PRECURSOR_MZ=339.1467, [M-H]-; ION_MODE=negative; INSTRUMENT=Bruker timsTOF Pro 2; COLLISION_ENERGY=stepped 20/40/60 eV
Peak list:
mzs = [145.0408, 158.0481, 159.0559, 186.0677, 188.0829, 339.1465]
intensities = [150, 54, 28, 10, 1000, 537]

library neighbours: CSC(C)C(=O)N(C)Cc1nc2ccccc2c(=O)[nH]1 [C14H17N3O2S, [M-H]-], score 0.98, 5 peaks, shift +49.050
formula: C18H20N4O3
fragments: 188.0829 C10H10N3O-; 158.0481 C9H6N2O-; 145.0408 C8H5N2O-
rdbe: 11
groups: amide; lactam; benzene ring; pyrimidine
smiles: CN(Cc1nc2ccccc2c(=O)[nH]1)C(=O)C1CC(=O)N(C2CC2)C1
